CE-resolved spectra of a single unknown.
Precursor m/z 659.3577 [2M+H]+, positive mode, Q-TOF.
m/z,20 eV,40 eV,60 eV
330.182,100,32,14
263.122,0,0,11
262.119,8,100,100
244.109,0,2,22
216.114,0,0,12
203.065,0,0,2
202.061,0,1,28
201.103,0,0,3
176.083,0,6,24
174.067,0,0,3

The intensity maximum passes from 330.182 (C18H24N3O3+) at low energy to 262.119 (C13H16N3O3+) at high energy.
1. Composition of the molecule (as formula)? C18H23N3O3
2. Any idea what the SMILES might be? c1(-c2nnc(C)o2)cccc(NC(=O)C(CC)OC2CCCC2)c1
